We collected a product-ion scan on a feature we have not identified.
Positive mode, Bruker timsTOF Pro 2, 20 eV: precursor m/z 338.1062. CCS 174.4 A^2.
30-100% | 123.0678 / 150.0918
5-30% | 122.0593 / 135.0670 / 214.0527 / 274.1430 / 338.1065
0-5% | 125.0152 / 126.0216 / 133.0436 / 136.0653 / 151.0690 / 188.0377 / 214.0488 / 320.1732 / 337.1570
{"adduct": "[M+H]+", "neutral_mass": "337.0984", "fragments": "214.0527 C9H12NO3S+; 123.0678 C7H9NO+; 122.0593 C7H8NO+", "formula": "C16H19NO5S", "groups": "phenol, methoxy, aniline nitrogen, sulfonamide, benzene ring", "smiles": "COc1ccc(OCCS(=O)(=O)N(C)c2ccc(O)cc2)cc1"}
